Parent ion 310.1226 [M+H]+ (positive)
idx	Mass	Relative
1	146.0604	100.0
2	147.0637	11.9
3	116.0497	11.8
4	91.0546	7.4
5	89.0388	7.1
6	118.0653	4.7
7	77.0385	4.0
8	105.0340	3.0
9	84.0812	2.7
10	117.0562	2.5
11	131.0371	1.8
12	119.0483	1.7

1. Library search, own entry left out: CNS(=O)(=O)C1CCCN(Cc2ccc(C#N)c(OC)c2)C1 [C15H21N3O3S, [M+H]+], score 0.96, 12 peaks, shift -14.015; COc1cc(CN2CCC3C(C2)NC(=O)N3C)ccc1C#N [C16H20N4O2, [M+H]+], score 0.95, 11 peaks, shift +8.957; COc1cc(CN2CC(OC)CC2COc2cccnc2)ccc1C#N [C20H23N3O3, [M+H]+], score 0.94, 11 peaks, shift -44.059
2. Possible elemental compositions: C14H17ClFN5 (-1.1 ppm), C14H19N3O3S (+2.0 ppm), C11H17F6NO2 (-3.3 ppm); 38 CHNOPSFCl formulas within 10 ppm
3. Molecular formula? C14H19N3O3S
4. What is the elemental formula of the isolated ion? C14H20N3O3S+
5. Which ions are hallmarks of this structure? 91.0546 = benzyl/tropylium, 84.0812 = tetrahydropyridinium (piperidine type), 77.0385 = phenyl
6. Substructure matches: methoxy; tertiary amine; nitrile; sulfonamide; benzene ring; piperidine
7. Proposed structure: COc1cc(CN2CCCC(S(N)(=O)=O)C2)ccc1C#N
8. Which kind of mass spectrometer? Bruker timsTOF Pro 2
9. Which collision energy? 40 eV
10. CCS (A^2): 178.1
